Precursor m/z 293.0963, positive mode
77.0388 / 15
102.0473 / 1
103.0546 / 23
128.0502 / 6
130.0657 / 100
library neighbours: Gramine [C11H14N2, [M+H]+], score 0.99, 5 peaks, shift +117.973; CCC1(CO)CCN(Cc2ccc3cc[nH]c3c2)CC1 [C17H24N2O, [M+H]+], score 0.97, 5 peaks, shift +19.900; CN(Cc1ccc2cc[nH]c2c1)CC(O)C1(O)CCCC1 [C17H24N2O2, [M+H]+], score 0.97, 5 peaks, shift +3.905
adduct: [M+H]+
candidate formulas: C14H16N2O3S (+2.9 ppm), C13H18ClFO4 (+4.3 ppm), C13H19Cl2FN2 (-6.5 ppm); 47 CHNOPSFCl formulas within 10 ppm
formula: C14H16N2O3S
fragments: 130.0657 C9H8N+; 128.0502 C9H6N+; 77.0388 C6H5+
rdbe: 8
smiles: O=C(Cc1c[nH]c2ccccc12)N1CCS(=O)(=O)CC1
instrument: Bruker timsTOF Pro 2
collision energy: 60 eV
ccs: 168.1
